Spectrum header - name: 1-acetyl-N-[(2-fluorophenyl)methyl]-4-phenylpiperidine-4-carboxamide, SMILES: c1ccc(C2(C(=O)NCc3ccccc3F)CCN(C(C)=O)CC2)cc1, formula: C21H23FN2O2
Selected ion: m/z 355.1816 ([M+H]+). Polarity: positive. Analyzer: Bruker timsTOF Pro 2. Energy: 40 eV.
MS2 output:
strong (>30%): 202.1235 160.1130 143.0862
medium (5-30%): 131.0862 72.0455 [C3H6NO+] 128.0626 109.0456 [C7H6F+]
weak (<5%): 91.0553 115.0544 [C9H7+] 173.0959 [C12H13O+] 158.0975 127.0554
